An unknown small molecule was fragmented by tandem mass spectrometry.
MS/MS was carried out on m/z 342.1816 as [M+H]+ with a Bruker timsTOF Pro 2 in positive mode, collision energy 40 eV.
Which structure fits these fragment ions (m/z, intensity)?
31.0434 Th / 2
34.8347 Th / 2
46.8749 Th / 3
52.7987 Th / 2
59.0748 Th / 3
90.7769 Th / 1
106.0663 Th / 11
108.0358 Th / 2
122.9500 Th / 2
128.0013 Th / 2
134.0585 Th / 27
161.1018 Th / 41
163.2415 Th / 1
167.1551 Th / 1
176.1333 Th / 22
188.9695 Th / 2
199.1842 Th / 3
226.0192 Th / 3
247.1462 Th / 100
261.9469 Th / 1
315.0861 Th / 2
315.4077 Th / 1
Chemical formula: C19H23N3O3
Give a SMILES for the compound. COC1CC(COc2cccnc2)N(C(=O)Cc2ccncc2C)C1
